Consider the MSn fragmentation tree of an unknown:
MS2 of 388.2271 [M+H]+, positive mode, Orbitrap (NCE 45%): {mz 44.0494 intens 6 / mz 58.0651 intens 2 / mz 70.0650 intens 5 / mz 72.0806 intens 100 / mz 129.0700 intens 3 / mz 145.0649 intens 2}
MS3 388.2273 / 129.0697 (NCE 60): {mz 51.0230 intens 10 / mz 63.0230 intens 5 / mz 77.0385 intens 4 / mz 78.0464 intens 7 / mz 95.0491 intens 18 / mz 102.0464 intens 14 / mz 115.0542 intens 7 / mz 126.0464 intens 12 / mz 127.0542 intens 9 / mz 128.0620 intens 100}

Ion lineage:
C26H30NO2+, minus C16H21NO2 gives C10H9+
Which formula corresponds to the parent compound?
C26H29NO2
What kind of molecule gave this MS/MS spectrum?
Phenylpropanoids and polyketides / Stilbenes
Metabolite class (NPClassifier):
Shikimates and Phenylpropanoids > Flavonoids
Which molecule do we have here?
4-Hydroxytamoxifen
What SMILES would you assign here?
CCC(=C(c1ccc(O)cc1)c1ccc(OCCN(C)C)cc1)c1ccccc1
Reported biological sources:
Penicillium aurantiacobrunneum
